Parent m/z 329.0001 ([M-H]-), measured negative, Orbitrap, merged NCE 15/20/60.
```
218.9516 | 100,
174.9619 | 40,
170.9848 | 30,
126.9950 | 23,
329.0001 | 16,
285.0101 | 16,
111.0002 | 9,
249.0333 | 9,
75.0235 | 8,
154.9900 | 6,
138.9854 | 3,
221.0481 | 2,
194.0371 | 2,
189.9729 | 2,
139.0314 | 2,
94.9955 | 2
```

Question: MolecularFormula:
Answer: C12H11ClN2O5S
Question: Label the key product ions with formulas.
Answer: 285.0101 C11H10ClN2O3S-, 249.0333 C11H9N2O3S-, 218.9516 C7H4ClO4S-, 174.9619 C6H4ClO2S-, 154.9900 C7H4ClO2-, 126.9950 C6H4ClO-, 111.0002 C6H4Cl-, 75.0235 C6H3-
Question: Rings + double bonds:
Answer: 8
Question: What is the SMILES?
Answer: CCc1oncc1NS(=O)(=O)c1ccc(C(=O)O)c(Cl)c1
Question: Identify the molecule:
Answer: 2-chloro-4-[(5-ethyl-1,2-oxazol-4-yl)sulfamoyl]benzoic acid
